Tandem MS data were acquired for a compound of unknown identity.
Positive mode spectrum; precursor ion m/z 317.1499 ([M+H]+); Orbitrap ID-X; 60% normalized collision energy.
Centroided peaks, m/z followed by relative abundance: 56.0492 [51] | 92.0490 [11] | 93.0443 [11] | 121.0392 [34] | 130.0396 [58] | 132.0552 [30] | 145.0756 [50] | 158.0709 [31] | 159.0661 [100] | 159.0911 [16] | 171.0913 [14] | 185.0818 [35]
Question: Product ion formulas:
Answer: 185.0818 C10H9N4+; 159.0911 C10H11N2+; 159.0661 C8H7N4+; 158.0709 C9H8N3+; 145.0756 C9H9N2+; 132.0552 C7H6N3+; 130.0396 C7H4N3+; 56.0492 C3H6N+
Question: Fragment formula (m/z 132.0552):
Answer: C7H6N3+
Question: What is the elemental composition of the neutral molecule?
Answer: C18H16N6
Question: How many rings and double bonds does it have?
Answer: 14
Question: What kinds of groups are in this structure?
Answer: aniline nitrogen, benzene ring, pyridine, imidazole, pyrimidine
Question: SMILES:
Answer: Cc1nc2ccccc2n1C1CN(c2ncnc3ncccc23)C1
